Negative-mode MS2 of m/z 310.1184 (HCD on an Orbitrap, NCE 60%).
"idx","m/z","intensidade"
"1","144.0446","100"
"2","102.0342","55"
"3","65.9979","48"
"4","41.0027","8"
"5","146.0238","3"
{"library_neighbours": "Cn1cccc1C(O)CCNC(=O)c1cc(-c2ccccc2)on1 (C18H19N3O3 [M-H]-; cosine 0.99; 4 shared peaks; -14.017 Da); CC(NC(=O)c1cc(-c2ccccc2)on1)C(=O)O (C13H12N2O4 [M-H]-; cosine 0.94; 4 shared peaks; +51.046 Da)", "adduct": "[M-H]-", "candidate_formulas": "C17H20ClF2N (+1.4 ppm), C10H22FN5OS2 (+2.2 ppm), C10H22N3O6P (+3.4 ppm), C17H17N3O3 (-4.2 ppm); 20 CHNOPSFCl formulas within 5 ppm", "formula": "C17H17N3O3", "precursor_ion": "C17H16N3O3-", "smiles": "Cc1noc(C)c1CC(=O)NCc1cc(-c2ccccc2)on1"}
